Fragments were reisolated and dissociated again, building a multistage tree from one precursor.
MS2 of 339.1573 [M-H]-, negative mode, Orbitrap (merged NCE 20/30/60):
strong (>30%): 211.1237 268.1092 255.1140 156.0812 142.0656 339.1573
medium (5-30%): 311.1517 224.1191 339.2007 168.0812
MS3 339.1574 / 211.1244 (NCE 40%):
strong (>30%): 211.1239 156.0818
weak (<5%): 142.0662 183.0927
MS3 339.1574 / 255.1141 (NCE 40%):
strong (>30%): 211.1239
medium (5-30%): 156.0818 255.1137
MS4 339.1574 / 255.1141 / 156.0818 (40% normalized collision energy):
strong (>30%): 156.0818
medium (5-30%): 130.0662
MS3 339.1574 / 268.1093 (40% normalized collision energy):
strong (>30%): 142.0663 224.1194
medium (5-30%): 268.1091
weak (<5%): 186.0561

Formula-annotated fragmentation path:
C17H19N6O2-, minus C3H4N4O2 gives C14H15N2-
C17H19N6O2-, minus C2H4N4 gives C15H15N2O2-, minus C4H5NO2 gives C11H10N-
formula: C17H20N6O2
smiles: n1nn(C)nc1CN1CCC(c2c[nH]c3ccc(C(=O)O)cc23)CC1
